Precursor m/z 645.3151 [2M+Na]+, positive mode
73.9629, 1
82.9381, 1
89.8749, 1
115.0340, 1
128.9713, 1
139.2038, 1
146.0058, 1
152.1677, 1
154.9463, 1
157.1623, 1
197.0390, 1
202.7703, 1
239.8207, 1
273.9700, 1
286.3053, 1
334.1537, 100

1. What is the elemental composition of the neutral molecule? C18H21N3O2
2. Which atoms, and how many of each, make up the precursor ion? C36H42N6NaO4+
3. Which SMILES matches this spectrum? c1(C(=O)N2CC(C)Oc3cc(C)ccc32)cc(N(C)C)ccn1
4. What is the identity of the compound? 2-(2,7-dimethyl-3,4-dihydro-2H-1,4-benzoxazine-4-carbonyl)-N,N-dimethylpyridin-4-amine
5. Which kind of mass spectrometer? Bruker timsTOF Pro 2
6. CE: 40 eV
7. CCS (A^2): 263.9
